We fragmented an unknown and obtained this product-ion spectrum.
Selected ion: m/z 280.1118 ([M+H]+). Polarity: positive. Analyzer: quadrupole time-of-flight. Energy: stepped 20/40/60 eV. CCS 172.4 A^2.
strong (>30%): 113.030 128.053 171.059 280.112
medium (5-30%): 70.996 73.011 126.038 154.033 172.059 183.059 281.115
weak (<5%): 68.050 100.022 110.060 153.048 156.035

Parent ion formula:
C13H18N3O2S+
Ion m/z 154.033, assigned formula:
C7H8NOS+
What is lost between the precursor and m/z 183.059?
C5H7NO
Deduce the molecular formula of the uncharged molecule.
C13H17N3O2S
Hydrogen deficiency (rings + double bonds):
7
Suggested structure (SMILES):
Cc1onc(C)c1CNC(=O)c1sc(CC)nc1C
